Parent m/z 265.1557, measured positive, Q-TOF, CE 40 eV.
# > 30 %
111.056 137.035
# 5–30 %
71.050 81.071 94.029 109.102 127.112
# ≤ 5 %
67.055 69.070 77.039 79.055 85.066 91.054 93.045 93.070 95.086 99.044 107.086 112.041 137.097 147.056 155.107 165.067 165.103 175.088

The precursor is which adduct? [M+H]+. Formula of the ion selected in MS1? C14H21N2O3+. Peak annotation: 137.035 C6H5N2O2+; 111.056 C5H7N2O+; 109.102 C8H13+; 94.029 C5H4NO+; 71.050 C4H7O+. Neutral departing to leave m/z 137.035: C8H16O. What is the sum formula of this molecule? C14H20N2O3. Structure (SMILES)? CC(C)C1OCCCC1C(=O)Nc1ncccc1O.
